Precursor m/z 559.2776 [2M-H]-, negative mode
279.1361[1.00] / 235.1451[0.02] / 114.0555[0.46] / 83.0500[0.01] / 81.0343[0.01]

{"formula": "C14H20N2O4", "fragments": "279.1361 C14H19N2O4-; 114.0555 C5H8NO2-", "smiles": "C(=O)(O)C1CCN(C(=O)Cc2c(CC)noc2CC)C1", "name": "1-[2-(3,5-diethyl-1,2-oxazol-4-yl)acetyl]pyrrolidine-3-carboxylic acid", "instrument": "Bruker timsTOF Pro 2", "collision_energy": "20/40/60 eV combined", "ccs": "234.9"}
